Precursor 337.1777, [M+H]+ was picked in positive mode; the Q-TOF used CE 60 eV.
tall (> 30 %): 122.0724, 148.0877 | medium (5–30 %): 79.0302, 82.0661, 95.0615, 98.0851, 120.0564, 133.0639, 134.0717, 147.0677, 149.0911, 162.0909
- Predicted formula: C18H20N6O
- Propose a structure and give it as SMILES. c1ccc(-c2noc(CCN3CCN(c4cnccn4)CC3)n2)cc1
